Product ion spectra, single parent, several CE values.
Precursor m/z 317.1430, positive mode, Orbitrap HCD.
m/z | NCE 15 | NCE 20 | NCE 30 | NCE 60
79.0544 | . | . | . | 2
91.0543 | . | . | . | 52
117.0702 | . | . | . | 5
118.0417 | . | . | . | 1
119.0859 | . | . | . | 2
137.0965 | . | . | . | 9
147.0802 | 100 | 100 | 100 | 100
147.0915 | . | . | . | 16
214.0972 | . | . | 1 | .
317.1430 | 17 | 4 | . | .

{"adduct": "[M+H]+", "fragments": "147.0802 C10H11O+; 91.0543 C7H7+", "formula": "C16H20N4OS", "smiles": "CCCc1ccc(C(=O)N2CCN(c3cnsn3)CC2)cc1"}
